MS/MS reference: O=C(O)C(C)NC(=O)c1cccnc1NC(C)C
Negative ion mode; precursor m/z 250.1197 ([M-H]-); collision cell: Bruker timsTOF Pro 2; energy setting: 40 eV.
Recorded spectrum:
Tall, above 30% of base peak	93.046
Medium, 5-30%	119.062 / 135.092
Short, below 5%	121.040 / 189.089
